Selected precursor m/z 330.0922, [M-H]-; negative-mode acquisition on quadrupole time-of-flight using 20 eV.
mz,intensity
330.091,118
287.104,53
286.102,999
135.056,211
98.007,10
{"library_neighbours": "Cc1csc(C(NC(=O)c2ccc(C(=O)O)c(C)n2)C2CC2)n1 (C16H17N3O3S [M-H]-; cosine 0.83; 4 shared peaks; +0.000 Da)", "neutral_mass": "331.0991", "candidate_formulas": "C16H17N3O3S (+1.3 ppm), C13H15F6NO2 (-3.7 ppm), C10H20Cl2FN5O2 (+5.0 ppm); 66 CHNOPSFCl formulas within 10 ppm", "formula": "C16H17N3O3S", "neutral_losses": "CO2 (carbon dioxide) to 286.102", "groups": "carboxylic acid, amide, pyridine, thiazole", "smiles": "Cc1cnc(C(NC(=O)c2ccc(C(=O)O)c(C)n2)C2CC2)s1", "name": "6-{[cyclopropyl(5-methyl-1,3-thiazol-2-yl)methyl]carbamoyl}-2-methylpyridine-3-carboxylic acid"}
